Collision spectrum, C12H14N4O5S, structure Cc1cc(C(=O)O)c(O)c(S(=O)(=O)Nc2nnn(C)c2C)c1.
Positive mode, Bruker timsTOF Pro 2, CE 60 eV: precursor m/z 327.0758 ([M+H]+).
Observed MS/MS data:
small (<5%)	113.082
medium (5-30%)	77.039, 121.029, 107.030, 133.028, 83.060, 109.010
large (>30%)	134.041
CCS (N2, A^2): 171.5
